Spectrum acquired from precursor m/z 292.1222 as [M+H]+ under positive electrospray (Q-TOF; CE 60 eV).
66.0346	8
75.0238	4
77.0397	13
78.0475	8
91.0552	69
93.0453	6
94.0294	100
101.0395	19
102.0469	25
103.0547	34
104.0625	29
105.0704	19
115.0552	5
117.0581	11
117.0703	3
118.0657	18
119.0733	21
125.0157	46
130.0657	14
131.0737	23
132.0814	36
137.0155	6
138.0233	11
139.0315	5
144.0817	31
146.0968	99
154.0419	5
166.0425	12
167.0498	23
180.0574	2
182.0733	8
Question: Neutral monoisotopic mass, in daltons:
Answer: 291.1138
Question: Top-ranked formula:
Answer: C15H18ClN3O
Question: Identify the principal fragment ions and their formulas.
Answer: 146.0968 C10H12N+; 94.0294 C5H4NO+; 91.0552 C7H7+
Question: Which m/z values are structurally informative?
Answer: 125.0157 = chlorobenzyl; 91.0552 = benzyl/tropylium
Question: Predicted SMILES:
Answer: CN(C)CC(NC(=O)c1ccc[nH]1)c1ccc(Cl)cc1
